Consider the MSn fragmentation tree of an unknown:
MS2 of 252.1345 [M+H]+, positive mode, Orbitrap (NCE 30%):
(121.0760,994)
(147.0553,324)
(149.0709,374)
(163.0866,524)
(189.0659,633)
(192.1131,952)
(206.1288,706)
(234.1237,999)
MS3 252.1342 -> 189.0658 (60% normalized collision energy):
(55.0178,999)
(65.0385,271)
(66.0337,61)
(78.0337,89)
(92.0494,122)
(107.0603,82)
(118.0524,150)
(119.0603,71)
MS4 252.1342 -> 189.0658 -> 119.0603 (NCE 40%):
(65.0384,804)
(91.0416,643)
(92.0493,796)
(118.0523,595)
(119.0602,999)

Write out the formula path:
C12H18N3O3+ -(C2H9NO)-> C10H9N2O2+ -(C3H2O2)-> C7H7N2+
formula	C12H17N3O3
smiles	CCN1C(=O)CCC(C(=O)O)C1c1cnn(C)c1
